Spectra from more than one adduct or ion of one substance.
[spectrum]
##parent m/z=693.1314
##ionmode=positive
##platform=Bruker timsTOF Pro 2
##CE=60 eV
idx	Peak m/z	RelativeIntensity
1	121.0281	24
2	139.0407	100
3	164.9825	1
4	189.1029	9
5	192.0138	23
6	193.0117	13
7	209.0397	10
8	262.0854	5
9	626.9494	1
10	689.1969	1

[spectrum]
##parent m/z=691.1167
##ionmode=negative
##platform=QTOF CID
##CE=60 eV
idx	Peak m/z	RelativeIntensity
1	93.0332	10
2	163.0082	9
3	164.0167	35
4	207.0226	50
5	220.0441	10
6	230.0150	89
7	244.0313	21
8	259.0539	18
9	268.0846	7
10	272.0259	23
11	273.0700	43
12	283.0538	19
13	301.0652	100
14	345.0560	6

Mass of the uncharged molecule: 346.0621 from 693.1314 as [2M+H]+, 346.0620 from 691.1167 as [2M-H]-.
Q: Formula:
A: C16H14N2O5S
Q: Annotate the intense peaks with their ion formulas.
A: from the [2M-H]- precursor, 301.0652 C15H13N2O3S-, 273.0700 C14H13N2O2S-, 164.0167 C8H6NOS-, 93.0332 C6H5O-
Q: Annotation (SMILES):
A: Cc1oc(CNC(=O)c2ccc3c(c2)NC(=O)CS3)cc1C(=O)O
Q: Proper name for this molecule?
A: 2-methyl-5-{[(3-oxo-3,4-dihydro-2H-1,4-benzothiazin-6-yl)formamido]methyl}furan-3-carboxylic acid
